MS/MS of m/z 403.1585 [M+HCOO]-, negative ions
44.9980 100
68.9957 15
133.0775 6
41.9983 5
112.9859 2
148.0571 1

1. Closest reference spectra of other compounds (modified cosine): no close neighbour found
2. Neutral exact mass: 358.1605
3. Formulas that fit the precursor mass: C21H26O3S (+0.1 ppm), C19H20F2N4O (-0.6 ppm), C19H28F2S2 (+0.7 ppm), C16H33Cl2O2P (+2.2 ppm), C12H17F3N10 (+3.7 ppm); 34 CHNOPSFCl formulas within 5 ppm
4. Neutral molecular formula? C19H20F2N4O
5. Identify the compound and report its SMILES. O=C(NCCc1cnc(C2CC2)nc1)N1CCc2c(F)ccc(F)c2C1
6. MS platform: Orbitrap ID-X
7. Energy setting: NCE 60%
